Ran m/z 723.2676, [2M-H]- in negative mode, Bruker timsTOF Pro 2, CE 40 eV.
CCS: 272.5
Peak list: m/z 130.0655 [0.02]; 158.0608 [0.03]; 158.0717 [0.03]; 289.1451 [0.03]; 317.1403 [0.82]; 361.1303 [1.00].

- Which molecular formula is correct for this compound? C20H18N4O3
- Annotated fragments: 361.1303 C20H17N4O3-, 317.1403 C19H17N4O-, 158.0717 C9H8N3-
- Compute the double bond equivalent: 14
- Structural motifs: carboxylic acid; amide; benzene ring
- Structural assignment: Cc1cc(-n2cncn2)ccc1C(=O)N1Cc2ccccc2CC1C(=O)O
